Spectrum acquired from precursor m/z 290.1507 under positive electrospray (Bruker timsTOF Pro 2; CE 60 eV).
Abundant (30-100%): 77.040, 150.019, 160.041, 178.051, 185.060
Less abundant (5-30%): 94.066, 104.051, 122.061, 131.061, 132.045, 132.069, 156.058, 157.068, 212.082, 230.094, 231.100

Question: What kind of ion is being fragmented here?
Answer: [M+H]+
Question: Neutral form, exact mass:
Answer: 289.1426
Question: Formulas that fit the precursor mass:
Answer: C7H21ClFN7O2 (+1.7 ppm), C15H19N3O3 (+2.7 ppm), C11H23F3NO2P (+5.4 ppm), C9H20N7O2P (+6.3 ppm), C8H16FN9O2 (+8.0 ppm); 20 CHNOPSFCl formulas within 10 ppm
Question: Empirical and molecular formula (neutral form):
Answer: C15H19N3O3
Question: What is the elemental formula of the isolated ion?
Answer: C15H20N3O3+
Question: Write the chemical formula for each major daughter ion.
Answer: 212.082 C12H10N3O+; 185.060 C12H9O2+; 178.051 C9H8NO3+; 160.041 C9H6NO2+; 150.019 C7H4NO3+; 132.045 C8H6NO+; 104.051 C7H6N+; 77.040 C6H5+
Question: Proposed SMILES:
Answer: NC12CCC1CN(C(=O)c1coc3c1C(=O)NCCC3)C2
Question: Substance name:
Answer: rac-3-[(1R,5S)-1-amino-3-azabicyclo[3.2.0]heptane-3-carbonyl]-4H,5H,6H,7H,8H-furo[3,2-c]azepin-4-one
